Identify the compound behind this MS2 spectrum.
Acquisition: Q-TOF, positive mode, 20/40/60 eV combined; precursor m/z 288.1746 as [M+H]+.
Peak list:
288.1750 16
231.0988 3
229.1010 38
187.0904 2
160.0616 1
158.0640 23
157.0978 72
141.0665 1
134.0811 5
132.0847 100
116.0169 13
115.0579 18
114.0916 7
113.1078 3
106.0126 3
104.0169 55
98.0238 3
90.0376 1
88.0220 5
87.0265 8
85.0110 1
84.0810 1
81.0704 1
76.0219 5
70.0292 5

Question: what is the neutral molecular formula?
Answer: C13H25N3O2S
Question: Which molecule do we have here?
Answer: 3-[(5-methyl-1,4-thiazepane-4-carbonyl)amino]-N-propylpropanamide
Question: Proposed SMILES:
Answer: CCCNC(=O)CCNC(=O)N1CCSCCC1C
